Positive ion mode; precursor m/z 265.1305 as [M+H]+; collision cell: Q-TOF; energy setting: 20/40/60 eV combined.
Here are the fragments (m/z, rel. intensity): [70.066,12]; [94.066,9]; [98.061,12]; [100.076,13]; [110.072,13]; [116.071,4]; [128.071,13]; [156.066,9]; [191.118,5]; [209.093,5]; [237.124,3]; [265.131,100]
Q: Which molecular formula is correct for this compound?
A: C12H16N4O3
Q: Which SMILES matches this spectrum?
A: O=C(O)C1CCCN1C(=O)Cn1cc(C2CC2)nn1
